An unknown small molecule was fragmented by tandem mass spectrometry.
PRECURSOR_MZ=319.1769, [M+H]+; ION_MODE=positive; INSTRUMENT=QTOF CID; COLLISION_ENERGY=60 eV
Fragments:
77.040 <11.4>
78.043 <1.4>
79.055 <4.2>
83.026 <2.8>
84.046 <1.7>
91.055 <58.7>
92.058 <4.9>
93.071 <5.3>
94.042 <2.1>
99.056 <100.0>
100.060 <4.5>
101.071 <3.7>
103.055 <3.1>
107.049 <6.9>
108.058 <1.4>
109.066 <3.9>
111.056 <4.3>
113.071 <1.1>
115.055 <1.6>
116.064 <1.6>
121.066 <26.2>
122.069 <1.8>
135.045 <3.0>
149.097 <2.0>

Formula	C16H22N4O3
Smiles	Cc1ccc(OCC(C)NC(=O)NCCc2nc(C)no2)cc1
